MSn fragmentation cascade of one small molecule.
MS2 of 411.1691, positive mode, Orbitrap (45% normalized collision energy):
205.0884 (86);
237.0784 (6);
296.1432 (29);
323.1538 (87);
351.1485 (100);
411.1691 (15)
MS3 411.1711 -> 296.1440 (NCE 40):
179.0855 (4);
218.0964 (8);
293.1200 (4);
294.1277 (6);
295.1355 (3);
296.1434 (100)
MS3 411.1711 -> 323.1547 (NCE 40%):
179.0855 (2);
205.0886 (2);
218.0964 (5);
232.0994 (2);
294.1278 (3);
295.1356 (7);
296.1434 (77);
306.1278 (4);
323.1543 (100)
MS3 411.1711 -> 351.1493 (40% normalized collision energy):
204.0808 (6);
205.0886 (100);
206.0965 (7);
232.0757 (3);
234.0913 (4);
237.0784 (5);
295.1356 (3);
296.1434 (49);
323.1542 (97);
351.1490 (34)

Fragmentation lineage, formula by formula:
C26H23N2O3+ -(C3H4O3)-> C23H19N2+
C26H23N2O3+ -(C2H4O2)-> C24H19N2O+
- Ion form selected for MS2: [M+H]+
- State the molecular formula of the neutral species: C26H22N2O3
- Please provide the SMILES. c1ccc(CC(NC(=O)c2cc(-c3ccccc3)nc3ccccc23)C(=O)OC)cc1
